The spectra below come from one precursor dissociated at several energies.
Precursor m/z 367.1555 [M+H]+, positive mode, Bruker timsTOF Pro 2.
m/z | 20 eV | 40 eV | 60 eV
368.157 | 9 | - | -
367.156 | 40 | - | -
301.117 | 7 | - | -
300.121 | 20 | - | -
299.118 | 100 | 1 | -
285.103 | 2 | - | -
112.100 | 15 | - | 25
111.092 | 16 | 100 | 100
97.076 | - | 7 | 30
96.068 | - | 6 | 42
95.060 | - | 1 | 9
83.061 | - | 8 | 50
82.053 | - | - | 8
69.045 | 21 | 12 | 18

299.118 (C12H19N4O3S+) rules the low-energy spectrum, and 111.092 (C6H11N2+) rules the high-energy one.
Q: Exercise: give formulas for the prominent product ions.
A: 299.118 C12H19N4O3S+, 112.100 C6H12N2+, 111.092 C6H11N2+, 97.076 C5H9N2+, 96.068 C5H8N2+, 83.061 C4H7N2+, 69.045 C3H5N2+
Q: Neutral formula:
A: C15H22N6O3S
Q: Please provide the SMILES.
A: C1C(c2ncc[nH]2)N(CC)CCN1S(=O)(=O)c1cc(C(N)=O)n(C)c1
